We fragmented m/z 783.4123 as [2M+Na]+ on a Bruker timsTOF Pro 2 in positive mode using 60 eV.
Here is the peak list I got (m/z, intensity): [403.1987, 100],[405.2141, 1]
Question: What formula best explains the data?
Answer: C23H28N2O3
Question: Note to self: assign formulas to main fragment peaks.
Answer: 403.1987 C23H28N2NaO3+
